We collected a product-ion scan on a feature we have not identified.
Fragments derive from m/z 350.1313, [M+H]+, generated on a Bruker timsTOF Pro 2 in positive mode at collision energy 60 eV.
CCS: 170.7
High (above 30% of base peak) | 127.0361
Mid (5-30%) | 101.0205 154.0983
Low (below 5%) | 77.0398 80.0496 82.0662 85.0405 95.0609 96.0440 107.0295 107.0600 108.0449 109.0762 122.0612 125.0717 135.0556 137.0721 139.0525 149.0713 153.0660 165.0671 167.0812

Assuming [M+H]+, what neutral mass results? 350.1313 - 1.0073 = 349.1240 Da.
Elemental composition C17H17F2N3O3 (+0.6 ppm, RDBE 10), picked from 78 formulas within 10 ppm.
Annotated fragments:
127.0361 C7H5F2+, loss of C10H13N3O3
108.0449 C6H6NO+, loss of C11H12F2N2O2
107.0295 C7H4F+, loss of C10H14FN3O3
80.0496 C5H6N+, loss of C12H12F2N2O3
Likely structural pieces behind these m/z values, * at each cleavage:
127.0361 *Cc1cccc(F)c1F
108.0449 *N1CC2COCC2(*)C1
In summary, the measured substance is Cc1nnc(C23COCC2CN(C(=O)Cc2cccc(F)c2F)C3)o1, of composition C17H17F2N3O3.
